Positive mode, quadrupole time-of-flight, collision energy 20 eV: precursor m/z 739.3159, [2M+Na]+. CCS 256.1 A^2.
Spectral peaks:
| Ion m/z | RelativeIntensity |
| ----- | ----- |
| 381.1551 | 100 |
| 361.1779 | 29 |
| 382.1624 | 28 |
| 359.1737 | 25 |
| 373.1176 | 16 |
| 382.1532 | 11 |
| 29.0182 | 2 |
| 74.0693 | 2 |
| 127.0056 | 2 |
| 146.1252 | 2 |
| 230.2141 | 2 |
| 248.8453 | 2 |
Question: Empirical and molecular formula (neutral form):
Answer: C18H22N4O4
Question: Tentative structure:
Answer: COc1ncccc1C(=O)N1CCCCC1c1nnc(C2CCCO2)o1
